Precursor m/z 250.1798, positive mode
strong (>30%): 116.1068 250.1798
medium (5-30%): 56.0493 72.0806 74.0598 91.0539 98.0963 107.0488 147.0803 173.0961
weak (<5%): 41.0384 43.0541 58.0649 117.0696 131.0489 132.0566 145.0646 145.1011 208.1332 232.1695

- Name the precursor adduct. [M+H]+
- Candidate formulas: C15H23NO2 (-1.4 ppm), C8H23N7S (-4.2 ppm), C8H20FN7O (+4.8 ppm); 4 CHNOPSFCl formulas within 5 ppm
- Deduce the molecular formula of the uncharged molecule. C15H23NO2
- Compound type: Benzenoids / Phenol ethers
- Identify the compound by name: Alprenolol
- SMILES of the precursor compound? C=CCc1ccccc1OCC(O)CNC(C)C
- Instrument: Orbitrap ID-X
- CE: NCE 20/30/60 merged
